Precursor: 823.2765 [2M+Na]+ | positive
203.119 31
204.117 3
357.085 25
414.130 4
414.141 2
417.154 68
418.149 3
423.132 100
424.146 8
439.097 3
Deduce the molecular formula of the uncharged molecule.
C24H20N2O4
What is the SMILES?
c1ccc(N2C(=O)C3C4C=CC(C4)C3C2=O)cc1N1C(=O)C2C3C=CC(C3)C2C1=O
Which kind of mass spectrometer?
Bruker timsTOF Pro 2
Which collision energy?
40 eV
CCS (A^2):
281.8
